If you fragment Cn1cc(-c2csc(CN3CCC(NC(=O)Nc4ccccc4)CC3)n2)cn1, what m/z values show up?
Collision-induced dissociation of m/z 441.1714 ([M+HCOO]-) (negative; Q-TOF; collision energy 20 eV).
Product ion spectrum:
LARGE: 302.1080 [C14H16N5OS-] 395.1660 [C20H23N6OS-] | MEDIUM: 92.0511 [C6H6N-] | SMALL: 441.1725
CCS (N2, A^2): 211.3
